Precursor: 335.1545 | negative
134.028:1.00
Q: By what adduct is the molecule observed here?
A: [M-H]-
Q: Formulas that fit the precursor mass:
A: C16H24N4O2S (-0.7 ppm), C16H30ClO3P (-1.0 ppm), C14H26FN2O4P (+1.1 ppm), C13H22F2N4O4 (+2.6 ppm); 19 CHNOPSFCl formulas within 5 ppm
Q: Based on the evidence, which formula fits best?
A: C16H24N4O2S
Q: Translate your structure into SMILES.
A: CC(=O)N(C)C1CCN(C(=O)Nc2nc3c(s2)CCCC3)CC1
Q: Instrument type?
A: Orbitrap ID-X
Q: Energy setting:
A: merged NCE 20/30/60
